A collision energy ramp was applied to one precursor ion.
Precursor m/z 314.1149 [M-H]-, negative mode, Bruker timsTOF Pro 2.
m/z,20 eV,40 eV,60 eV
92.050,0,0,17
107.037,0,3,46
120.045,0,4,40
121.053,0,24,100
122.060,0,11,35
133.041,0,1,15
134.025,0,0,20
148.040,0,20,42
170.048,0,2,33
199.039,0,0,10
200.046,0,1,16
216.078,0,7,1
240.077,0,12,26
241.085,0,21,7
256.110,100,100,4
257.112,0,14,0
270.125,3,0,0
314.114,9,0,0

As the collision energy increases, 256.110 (C14H14N3O2-) gives way to 121.053 (C7H7NO-) as the dominant ion.
- Fragment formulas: 256.110 C14H14N3O2-, 240.077 C13H10N3O2-, 148.040 C8H6NO2-, 134.025 C7H4NO2-, 133.041 C7H5N2O-, 122.060 C7H8NO-, 121.053 C7H7NO-, 120.045 C7H6NO-
- From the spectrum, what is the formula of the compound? C16H17N3O4
- Which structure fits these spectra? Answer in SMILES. Cc1cc(OCC(=O)O)ccc1NC(=O)c1cnn(C2CC2)c1
